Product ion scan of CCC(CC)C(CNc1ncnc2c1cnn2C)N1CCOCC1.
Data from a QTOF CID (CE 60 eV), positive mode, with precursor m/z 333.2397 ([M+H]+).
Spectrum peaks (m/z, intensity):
#m/z,rel_int,ion
100.076,0.23,C5H10NO+
126.092,0.06,
133.051,1.00,C6H5N4+
150.078,0.31,C6H8N5+
162.078,0.62,C7H8N5+
174.079,0.08,C8H8N5+
176.093,0.10,C8H10N5+
202.110,0.10,C10H12N5+
Ion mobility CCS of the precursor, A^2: 180.5
